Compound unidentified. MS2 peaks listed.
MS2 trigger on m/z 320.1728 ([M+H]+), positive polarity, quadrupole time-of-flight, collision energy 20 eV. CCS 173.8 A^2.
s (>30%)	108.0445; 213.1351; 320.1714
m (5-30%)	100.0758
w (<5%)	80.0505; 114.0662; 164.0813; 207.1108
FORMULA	C15H21N5O3
RDBE	8
GROUPS	amide, methoxy, pyrrolidine
SMILES	CCn1c(C2CC(OC)CN2C(=O)c2cc[nH]c2C)n[nH]c1=O
